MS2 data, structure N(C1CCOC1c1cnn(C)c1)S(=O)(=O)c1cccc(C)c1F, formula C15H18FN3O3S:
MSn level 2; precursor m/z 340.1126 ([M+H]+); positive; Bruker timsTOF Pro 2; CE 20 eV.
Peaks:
30-100%: [84.045 [C4H6NO+]	167.106	258.060 [C11H13FNO3S+]	340.113 [C15H19FN3O3S+]]
5-30%: [136.088	137.095	151.087 [C8H11N2O+]	157.012 [C7H6FOS+]	310.103 [C14H17FN3O2S+]]
Collision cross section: 174.2
